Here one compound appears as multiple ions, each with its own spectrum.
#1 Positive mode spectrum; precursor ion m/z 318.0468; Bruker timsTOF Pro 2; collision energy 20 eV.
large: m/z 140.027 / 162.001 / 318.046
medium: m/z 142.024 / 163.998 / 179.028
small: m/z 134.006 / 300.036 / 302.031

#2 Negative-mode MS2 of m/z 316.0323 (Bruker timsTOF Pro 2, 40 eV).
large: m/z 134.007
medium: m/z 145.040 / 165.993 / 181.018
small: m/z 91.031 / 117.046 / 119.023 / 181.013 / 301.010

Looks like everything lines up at 317.0395 from 318.0468 as [M+H]+; 317.0396 from 316.0323 as [M-H]- neutral.
1. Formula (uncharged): C15H12ClN3OS
2. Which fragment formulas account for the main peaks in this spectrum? from the [M+H]+ precursor, 300.036 C15H11ClN3S+, 179.028 C8H7N2OS+, 162.001 C8H4NOS+, 140.027 C7H7ClN+
3. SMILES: CC(NC(=O)c1ccc2ncsc2c1)c1ccc(Cl)cn1
